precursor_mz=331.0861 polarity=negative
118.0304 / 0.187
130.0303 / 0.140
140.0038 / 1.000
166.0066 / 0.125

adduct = [M-H]-
candidate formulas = C12H20ClF3N2OS (-1.0 ppm), C17H17ClN2O3 (+1.8 ppm), C12H23ClF2N2S2 (-7.7 ppm), C13H21N2O4PS (-7.8 ppm), C10H16N6O5S (+9.3 ppm); 83 CHNOPSFCl formulas within 10 ppm
formula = C17H17ClN2O3
fragments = 140.0038 C7H5ClO-, 130.0303 C8H4NO-, 118.0304 C7H4NO-
smiles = CNC(=O)c1cccc(NC(=O)Cc2cc(Cl)ccc2OC)c1
instrument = Bruker timsTOF Pro 2
collision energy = 60 eV
ccs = 182.3
